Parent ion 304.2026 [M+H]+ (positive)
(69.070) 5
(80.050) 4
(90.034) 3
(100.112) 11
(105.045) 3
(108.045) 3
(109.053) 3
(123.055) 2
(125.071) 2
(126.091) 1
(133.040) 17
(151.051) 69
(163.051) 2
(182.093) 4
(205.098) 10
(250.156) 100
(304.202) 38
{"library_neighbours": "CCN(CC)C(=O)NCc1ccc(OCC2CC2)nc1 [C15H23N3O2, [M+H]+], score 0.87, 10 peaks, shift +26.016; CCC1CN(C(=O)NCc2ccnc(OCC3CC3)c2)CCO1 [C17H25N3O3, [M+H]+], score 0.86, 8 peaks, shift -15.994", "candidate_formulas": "C17H25N3O2 (+2.1 ppm), C15H30NO3P (-3.3 ppm), C12H26ClN7 (+5.0 ppm), C14H29N3O2S (-9.0 ppm); 10 CHNOPSFCl formulas within 10 ppm", "formula": "C17H25N3O2", "smiles": "CN(CC1CCC1)C(=O)NCc1ccnc(OCC2CC2)c1", "instrument": "Bruker timsTOF Pro 2", "collision_energy": "20/40/60 eV combined", "ccs": "178.7"}
